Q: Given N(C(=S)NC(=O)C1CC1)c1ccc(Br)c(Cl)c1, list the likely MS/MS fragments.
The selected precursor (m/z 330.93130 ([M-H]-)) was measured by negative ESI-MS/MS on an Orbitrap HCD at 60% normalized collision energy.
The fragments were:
HIGH (> 30 %)	84.04486, 78.91825
MID (5–30 %)	41.99802, 57.97509, 203.92120, 228.91634, 271.94723
